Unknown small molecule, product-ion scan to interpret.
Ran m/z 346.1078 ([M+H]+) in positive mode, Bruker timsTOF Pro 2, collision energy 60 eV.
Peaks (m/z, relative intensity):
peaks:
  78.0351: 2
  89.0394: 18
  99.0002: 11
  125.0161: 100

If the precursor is [M+H]+, then M = 346.1078 - 1.0073 = 345.1005 Da.
Formula: C16H16ClN5O2, +3.7 ppm, RDBE 11 (one of 77 candidates at 10 ppm).
Fragments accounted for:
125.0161 C7H6Cl+, loss of C9H11N5O2; chlorobenzyl
89.0394 C7H5+, loss of C9H12ClN5O2
Bond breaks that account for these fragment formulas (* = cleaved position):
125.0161 *Cc1ccc(Cl)cc1
89.0394 *Cc1ccc(*)cc1
Top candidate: 1-[(4-chlorophenyl)methoxy]-3-[5-(pyridin-2-yl)-1H-1,2,3,4-tetrazol-1-yl]propan-2-ol, C16H16ClN5O2, SMILES OC(COCc1ccc(Cl)cc1)Cn1nnnc1-c1ccccn1
